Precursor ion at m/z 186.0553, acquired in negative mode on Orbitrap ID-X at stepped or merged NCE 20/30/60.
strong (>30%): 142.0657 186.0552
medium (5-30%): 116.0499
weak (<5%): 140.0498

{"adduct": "[M-H]-", "neutral_mass": "187.0633", "formula": "C11H9NO2", "fragments": "142.0657 C10H8N-; 116.0499 C8H6N-", "class": "Organoheterocyclic compounds / Indoles and derivatives", "groups": "carboxylic acid; benzene ring; indole", "name": "3-Indoleacrylic acid", "smiles": "O=C(O)C=Cc1c[nH]c2ccccc12", "reported_from": "Chondria atropurpurea"}
